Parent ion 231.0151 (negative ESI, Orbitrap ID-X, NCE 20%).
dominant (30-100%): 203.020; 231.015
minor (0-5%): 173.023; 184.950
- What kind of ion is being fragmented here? [M-H]-
- Give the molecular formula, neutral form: C9H4N4O4
- Proposed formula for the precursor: C9H3N4O4-
- Key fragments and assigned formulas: 203.020 C8H3N4O3-
- Rings/DBs: 10
- Substructures: nitrile, nitro, benzene ring
- Resolved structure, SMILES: N#Cc1cc2[nH]c(=O)c(=O)[nH]c2cc1[N+](=O)[O-]
- Can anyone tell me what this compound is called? CNQX
